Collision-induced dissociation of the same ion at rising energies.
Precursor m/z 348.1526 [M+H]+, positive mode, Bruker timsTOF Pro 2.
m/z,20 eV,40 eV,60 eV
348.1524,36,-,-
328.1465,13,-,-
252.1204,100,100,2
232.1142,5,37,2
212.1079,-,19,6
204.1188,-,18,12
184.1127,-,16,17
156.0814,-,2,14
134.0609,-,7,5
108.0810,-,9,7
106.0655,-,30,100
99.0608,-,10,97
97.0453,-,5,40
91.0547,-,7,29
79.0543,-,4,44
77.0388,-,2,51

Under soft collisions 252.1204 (C14H16F2NO+) leads; under hard collisions 106.0655 (C7H8N+) leads.
1. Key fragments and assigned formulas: 328.1465 C18H19FN3O2+; 252.1204 C14H16F2NO+; 204.1188 C13H15FN+; 106.0655 C7H8N+; 99.0608 C6H8F+; 97.0453 C6H6F+; 91.0547 C7H7+; 79.0543 C6H7+
2. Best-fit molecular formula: C18H19F2N3O2
3. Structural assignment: O=C(Nc1cccc(Cn2cccnc2=O)c1)C1CCCC(F)(F)C1
